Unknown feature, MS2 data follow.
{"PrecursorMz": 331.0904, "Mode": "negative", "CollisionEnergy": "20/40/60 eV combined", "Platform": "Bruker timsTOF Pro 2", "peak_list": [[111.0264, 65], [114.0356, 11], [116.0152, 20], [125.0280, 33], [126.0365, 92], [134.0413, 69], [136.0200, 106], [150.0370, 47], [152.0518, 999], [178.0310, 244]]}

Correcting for [M-H]-, the parent compound comes out at 331.0904 + 1.0073 = 332.0977 Da.
Formula: C17H14F2N2O3, +1.3 ppm, RDBE 11 (one of 81 candidates at 10 ppm).
With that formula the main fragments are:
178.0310 C9H5FNO2-, loss of C8H8FNO
152.0518 C8H7FNO-, loss of C9H6FNO2
136.0200 C7H3FNO-, loss of C10H10FNO2
134.0413 C8H5FN-, loss of C9H8FNO3
126.0365 C6H5FNO-, loss of C11H8FNO2
125.0280 C6H4FNO-, loss of C11H9FNO2
Substructures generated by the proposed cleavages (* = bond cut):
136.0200 *NC(=O)c1cccc(F)c1
These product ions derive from c12cc(F)ccc1N(C(=O)CNC(=O)c1cccc(F)c1)CCO2, molecular formula C17H14F2N2O3.
